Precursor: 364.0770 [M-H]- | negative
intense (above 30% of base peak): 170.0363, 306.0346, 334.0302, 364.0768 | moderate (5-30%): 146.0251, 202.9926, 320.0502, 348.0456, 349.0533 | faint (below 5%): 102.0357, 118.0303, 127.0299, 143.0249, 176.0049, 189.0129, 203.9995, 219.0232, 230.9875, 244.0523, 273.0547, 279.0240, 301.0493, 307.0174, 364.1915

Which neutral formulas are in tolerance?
C19H13ClFN5 (-0.2 ppm), C11H14ClF6N5 (+0.2 ppm), C19H15N3O3S (+2.4 ppm), C12H15F3N5O3P (-6.0 ppm); 127 CHNOPSFCl formulas within 10 ppm
Provide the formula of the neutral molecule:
C19H15N3O3S
Can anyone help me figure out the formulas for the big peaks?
349.0533 C18H11N3O3S-, 348.0456 C18H10N3O3S-, 334.0302 C17H8N3O3S-, 320.0502 C17H10N3O2S-, 306.0346 C16H8N3O2S-
Can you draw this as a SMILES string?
COc1ccc(-c2csc(NC(=O)c3ccc(C#N)cc3)n2)cc1OC
Instrument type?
Bruker timsTOF Pro 2
CE:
stepped 20/40/60 eV
CCS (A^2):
194.0
